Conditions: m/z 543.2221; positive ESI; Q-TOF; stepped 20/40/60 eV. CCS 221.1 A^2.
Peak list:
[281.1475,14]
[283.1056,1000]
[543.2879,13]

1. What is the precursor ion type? [2M+Na]+
2. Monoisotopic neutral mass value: 260.1161
3. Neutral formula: C14H16N2O3
4. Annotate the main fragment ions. 283.1056 C14H16N2NaO3+
